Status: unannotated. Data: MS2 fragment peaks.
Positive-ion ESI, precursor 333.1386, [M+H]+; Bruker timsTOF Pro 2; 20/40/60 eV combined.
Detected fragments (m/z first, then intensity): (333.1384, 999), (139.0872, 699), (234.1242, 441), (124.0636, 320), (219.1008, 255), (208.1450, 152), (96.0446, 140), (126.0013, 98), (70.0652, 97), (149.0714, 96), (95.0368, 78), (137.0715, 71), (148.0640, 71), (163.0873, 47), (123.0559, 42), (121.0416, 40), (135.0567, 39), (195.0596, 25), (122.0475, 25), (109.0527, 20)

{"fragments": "234.1242 C12H16N3O2+; 219.1008 C11H13N3O2+; 208.1450 C11H18N3O+; 139.0872 C7H11N2O+; 124.0636 C6H8N2O+", "diagnostic_ions": "70.0652 = pyrrolinium (proline/pyrrolidine immonium)", "formula": "C16H20N4O2S", "rdbe": "9", "name": "3-{[2-(dimethylamino)pyridin-3-yl]oxy}-N-(thiophen-3-yl)pyrrolidine-1-carboxamide", "smiles": "CN(C)c1ncccc1OC1CCN(C(=O)Nc2ccsc2)C1"}
